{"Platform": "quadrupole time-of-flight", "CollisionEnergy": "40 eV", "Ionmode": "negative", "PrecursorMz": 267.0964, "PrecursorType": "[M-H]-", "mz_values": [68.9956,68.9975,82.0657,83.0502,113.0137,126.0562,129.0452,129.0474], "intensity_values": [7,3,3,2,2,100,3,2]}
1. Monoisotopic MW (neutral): 268.1035
2. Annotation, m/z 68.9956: CF3-
3. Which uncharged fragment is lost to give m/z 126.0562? C4H6F3NO
4. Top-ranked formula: C10H15F3N2O3
5. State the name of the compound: (2R)-1-{[methyl(2,2,2-trifluoroethyl)carbamoyl]methyl}pyrrolidine-2-carboxylic acid
6. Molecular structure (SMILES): CN(CC(F)(F)F)C(=O)CN1CCCC1C(=O)O
